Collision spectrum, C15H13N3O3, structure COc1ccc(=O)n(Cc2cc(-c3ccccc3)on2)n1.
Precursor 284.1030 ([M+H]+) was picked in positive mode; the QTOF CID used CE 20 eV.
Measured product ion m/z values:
80.0135 / 4
112.0397 / 5
139.0507 / 100
158.0606 / 2
202.0980 / 4
256.1087 / 13
284.1037 / 19
Collision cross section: 162.2
